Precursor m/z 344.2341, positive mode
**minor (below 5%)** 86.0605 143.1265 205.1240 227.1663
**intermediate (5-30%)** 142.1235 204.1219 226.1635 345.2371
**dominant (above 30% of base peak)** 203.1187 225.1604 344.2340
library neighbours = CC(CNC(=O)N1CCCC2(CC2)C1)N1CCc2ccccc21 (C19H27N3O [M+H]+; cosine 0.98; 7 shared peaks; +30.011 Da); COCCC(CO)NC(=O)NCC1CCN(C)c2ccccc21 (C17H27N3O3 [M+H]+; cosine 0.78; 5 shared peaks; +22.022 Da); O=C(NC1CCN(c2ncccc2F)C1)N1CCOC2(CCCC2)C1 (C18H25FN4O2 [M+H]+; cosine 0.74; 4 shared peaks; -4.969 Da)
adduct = [M+H]+
formula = C20H29N3O2
precursor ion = C20H30N3O2+
smiles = CC(CNC(=O)N1CCOCC1CC1CC1)N1CCc2ccccc21
instrument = Bruker timsTOF Pro 2
collision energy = 20 eV
ccs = 186.2
